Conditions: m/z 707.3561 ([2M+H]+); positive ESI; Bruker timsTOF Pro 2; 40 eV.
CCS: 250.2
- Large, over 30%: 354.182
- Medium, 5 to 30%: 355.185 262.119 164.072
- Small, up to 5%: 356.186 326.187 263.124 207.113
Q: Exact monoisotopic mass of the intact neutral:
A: 353.1739
Q: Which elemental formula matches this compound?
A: C20H23N3O3
Q: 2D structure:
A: Cc1ccccc1C1C(=O)NCCN1C(=O)c1cc(O)nc(C(C)C)c1
